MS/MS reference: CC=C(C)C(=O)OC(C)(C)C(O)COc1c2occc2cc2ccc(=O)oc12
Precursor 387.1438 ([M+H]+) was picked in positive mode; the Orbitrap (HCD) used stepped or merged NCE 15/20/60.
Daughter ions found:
269.081 | 100 <C16H13O4+>; 55.054 | 46 <C4H7+>; 83.049 | 39 <C5H7O+>; 173.024 | 37 <C10H5O3+>; 369.134 | 27 <C21H21O6+>; 167.107 | 26 <C10H15O2+>; 203.034 | 20 <C11H7O4+>; 241.086 | 19 <C15H13O3+>
145.029 | 13; 201.019 | 12 <C11H5O4+>; 287.092 | 11 <C16H15O5+>; 227.071 | 9 <C14H11O3+>
